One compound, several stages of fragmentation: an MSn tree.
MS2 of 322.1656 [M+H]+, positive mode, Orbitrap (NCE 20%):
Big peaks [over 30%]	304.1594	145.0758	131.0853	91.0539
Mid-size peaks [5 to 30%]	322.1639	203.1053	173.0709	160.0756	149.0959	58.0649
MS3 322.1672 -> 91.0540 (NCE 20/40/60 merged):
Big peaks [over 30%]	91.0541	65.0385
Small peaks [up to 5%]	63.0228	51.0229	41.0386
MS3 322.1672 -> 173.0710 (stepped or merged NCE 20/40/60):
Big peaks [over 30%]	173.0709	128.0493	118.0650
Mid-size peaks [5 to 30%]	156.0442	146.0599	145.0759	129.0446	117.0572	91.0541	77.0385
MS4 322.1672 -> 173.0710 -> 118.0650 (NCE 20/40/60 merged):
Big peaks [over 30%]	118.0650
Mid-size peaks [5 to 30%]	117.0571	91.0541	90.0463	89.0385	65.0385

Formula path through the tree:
C18H20N5O+ -(C11H13N5O)-> C7H7+
Give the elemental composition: C18H19N5O. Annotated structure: Cc1ccc(NC(=O)c2nnn(Cc3ccccc3)c2N)cc1C. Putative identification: 5-amino-1-benzyl-N-(3,4-dimethylphenyl)-1H-1,2,3-triazole-4-carboxamide.
